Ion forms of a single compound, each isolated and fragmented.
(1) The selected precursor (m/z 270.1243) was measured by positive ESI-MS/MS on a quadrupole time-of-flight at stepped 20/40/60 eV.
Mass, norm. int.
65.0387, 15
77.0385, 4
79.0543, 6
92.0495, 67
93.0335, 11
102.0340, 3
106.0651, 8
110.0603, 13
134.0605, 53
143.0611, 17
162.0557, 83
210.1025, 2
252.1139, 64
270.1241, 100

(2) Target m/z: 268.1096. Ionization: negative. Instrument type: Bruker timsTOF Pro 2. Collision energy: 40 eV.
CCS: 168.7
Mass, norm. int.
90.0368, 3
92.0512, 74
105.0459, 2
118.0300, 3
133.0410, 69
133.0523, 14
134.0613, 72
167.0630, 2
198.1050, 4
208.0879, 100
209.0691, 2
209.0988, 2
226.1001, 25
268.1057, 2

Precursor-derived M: 269.1170 from 270.1243 as [M+H]+; 269.1169 from 268.1096 as [M-H]-.
FORMULA: C15H15N3O2
FRAGMENTS: from the [M-H]- precursor, 226.1001 C13H12N3O-; 208.0879 C13H10N3-; 134.0613 C8H8NO-; 133.0410 C7H5N2O-; 92.0512 C6H6N-
SMILES: CC(=O)Nc1cccc(C(=O)Nc2ncccc2C)c1
